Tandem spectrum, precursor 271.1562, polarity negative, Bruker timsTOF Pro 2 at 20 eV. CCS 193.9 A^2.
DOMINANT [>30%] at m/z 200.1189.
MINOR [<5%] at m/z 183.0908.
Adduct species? [M-H]-. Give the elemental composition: C15H20N4O. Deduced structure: CCNC(=O)NC(CC)c1nc(-c2ccccc2)c[nH]1.
